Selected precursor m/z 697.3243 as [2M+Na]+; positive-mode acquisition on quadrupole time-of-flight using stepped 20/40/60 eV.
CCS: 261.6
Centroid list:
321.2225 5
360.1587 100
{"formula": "C18H24FNO4"}
